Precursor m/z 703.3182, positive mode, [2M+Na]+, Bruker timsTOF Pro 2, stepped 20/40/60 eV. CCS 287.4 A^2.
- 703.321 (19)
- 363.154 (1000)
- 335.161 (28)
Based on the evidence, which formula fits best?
C17H20N6O2
How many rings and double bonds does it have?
11
